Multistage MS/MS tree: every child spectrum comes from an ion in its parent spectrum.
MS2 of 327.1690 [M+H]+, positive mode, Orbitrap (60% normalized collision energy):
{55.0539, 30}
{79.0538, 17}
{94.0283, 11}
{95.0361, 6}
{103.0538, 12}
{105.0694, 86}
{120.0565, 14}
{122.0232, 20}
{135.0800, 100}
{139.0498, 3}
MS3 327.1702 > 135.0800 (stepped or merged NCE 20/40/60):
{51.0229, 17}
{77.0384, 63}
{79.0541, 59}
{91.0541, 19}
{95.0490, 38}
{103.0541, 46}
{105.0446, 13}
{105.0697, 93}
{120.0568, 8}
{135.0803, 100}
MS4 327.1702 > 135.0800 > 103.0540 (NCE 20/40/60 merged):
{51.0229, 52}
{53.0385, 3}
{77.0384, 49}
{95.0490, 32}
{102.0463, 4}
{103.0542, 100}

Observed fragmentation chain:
C19H23N2O3+ -(C10H12N2O2)-> C9H11O+ -(CH4O)-> C8H7+
{"formula": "C19H22N2O3", "smiles": "COc1ccccc1CCNC(=O)c1ccnc(OCC2CC2)c1"}
